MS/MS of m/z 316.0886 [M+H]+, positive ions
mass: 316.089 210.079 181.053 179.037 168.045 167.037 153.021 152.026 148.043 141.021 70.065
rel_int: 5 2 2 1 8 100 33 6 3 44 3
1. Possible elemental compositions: C10H21NO6S2 (+0.9 ppm), C13H18ClN3O2S (+1.6 ppm), C11H14FN5O3S (+3.8 ppm), C9H11F2N9S (-4.1 ppm), C9H16F3N5S2 (+4.4 ppm); 32 CHNOPSFCl formulas within 5 ppm
2. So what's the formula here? C13H18ClN3O2S
3. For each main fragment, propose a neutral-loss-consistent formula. 167.037 C8H8ClN2+, 153.021 C7H6ClN2+, 141.021 C6H6ClN2+
4. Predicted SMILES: CN(CC1CN(c2ccc(Cl)cn2)C1)S(=O)(=O)C1CC1
5. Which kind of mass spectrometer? Orbitrap ID-X
6. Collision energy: NCE 45
